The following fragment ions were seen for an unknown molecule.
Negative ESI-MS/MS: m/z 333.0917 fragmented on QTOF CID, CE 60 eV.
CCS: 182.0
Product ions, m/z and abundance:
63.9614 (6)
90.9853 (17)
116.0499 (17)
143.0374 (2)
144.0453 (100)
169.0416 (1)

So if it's [M-H]-, the molecule itself is 333.0917 + 1.0073 = 334.0990 Da.
Got 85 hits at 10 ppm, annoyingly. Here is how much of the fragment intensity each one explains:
C16H18N2O4S +0.7 ppm, 100%
C13H19FN2O5S -2.7 ppm, 100%
C10H19N6O3PS +3.8 ppm, 100%
Tie-break: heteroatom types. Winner C16H18N2O4S (+0.7 ppm, RDBE 9); runner-up C13H19FN2O5S needs more element kinds.
Formulas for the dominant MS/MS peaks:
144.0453 C9H6NO-, loss of C7H11NO3S
116.0499 C8H6N-, loss of C8H11NO4S
90.9853 C2H3O2S-, loss of C14H14N2O2
63.9614 O2S-, loss of C16H17N2O2
Explained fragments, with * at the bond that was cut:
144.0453 *c1cccc2ccc(O)nc12
Result: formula C16H18N2O4S, SMILES CC1CN(C(=O)c2cccc3ccc(O)nc23)CCS(=O)(=O)C1
